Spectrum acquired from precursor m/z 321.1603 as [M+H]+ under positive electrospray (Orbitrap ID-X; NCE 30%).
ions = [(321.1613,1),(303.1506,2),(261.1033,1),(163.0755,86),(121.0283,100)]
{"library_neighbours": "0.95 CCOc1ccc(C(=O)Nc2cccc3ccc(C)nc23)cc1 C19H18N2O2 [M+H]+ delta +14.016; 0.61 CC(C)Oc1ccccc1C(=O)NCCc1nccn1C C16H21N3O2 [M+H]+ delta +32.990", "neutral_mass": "320.1525", "candidate_formulas": "C20H20N2O2 (+1.7 ppm), C17H21FN2O3 (-1.9 ppm), C9H23ClF2N6O2 (-2.8 ppm), C12H24N4O4S (+3.7 ppm); 20 CHNOPSFCl formulas within 5 ppm", "formula": "C20H20N2O2", "class": "Quinolines and derivatives", "groups": "amide; benzene ring; pyridine", "smiles": "Cc1ccc2cccc(NC(=O)c3ccc(OC(C)C)cc3)c2n1"}
